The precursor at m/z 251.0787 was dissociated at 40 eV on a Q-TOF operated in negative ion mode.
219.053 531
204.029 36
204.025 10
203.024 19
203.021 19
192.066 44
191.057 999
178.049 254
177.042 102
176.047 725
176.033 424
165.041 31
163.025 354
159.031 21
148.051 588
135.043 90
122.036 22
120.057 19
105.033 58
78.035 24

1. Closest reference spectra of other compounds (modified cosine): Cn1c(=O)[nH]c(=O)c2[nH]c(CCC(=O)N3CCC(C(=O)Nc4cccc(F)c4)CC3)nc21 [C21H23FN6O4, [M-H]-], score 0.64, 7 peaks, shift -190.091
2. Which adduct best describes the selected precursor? [M-H]-
3. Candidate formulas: C10H12N4O4 (+0.5 ppm), C10H18ClFN2S (-1.4 ppm), C10H15ClF2N2O (+7.5 ppm); 17 CHNOPSFCl formulas within 10 ppm
4. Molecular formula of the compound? C10H12N4O4
5. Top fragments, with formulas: 219.053 C9H7N4O3-; 191.057 C8H7N4O2-; 177.042 C7H5N4O2-; 176.047 C8H6N3O2-; 163.025 C6H3N4O2-
6. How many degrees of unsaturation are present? 7
7. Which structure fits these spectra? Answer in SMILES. COC(=O)CCc1nc2c([nH]1)c(=O)[nH]c(=O)n2C
